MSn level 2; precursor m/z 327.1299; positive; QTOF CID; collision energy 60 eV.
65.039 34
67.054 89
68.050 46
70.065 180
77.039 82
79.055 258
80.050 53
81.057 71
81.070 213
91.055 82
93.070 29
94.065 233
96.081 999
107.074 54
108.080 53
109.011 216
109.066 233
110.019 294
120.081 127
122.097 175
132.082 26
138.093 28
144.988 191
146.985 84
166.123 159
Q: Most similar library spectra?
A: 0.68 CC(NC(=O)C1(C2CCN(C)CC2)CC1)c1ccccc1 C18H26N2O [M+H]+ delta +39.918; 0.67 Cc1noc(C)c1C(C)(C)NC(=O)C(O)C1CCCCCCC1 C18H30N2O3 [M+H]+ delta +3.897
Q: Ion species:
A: [M+H]+
Q: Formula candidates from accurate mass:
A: C16H23ClN2OS (+2.0 ppm), C18H24Cl2O (+6.8 ppm), C12H27N2O2PS2 (-7.8 ppm); 56 CHNOPSFCl formulas within 10 ppm
Q: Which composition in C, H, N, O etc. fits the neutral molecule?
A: C16H23ClN2OS
Q: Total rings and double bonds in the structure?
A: 6
Q: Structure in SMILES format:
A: CN1CCC(C2(C(=O)NCCc3ccc(Cl)s3)CC2)CC1
